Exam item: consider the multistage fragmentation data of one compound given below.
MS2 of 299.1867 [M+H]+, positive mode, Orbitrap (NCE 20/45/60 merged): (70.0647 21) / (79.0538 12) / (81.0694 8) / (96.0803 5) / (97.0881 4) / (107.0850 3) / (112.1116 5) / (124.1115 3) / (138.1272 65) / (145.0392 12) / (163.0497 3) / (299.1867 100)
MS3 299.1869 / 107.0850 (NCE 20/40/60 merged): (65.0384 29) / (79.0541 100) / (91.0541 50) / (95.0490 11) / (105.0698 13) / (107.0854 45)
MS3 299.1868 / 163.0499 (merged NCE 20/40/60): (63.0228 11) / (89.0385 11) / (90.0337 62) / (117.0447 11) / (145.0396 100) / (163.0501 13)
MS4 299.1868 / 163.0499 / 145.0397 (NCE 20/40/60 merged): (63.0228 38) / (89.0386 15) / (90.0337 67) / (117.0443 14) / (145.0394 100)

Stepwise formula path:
C17H23N4O+, minus C9H12N4O gives C8H11+
{"formula": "C17H22N4O", "smiles": "CN1C2CCCC1CC(NC(=O)c1n[nH]c3ccccc13)C2"}
